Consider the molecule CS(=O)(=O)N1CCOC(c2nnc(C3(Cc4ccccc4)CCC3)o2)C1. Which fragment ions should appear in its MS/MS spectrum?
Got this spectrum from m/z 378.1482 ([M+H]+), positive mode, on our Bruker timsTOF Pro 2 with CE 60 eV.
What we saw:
84.0442   100% = C4H6NO+,
91.0545   73% = C7H7+,
72.0444   40% = C3H6NO+,
115.0545   25% = C9H7+,
128.0622   22% = C10H8+,
129.0697   19% = C10H9+,
117.0702   18% = C9H9+,
240.1136   16% = C14H14N3O+
CCS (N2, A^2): 181.1
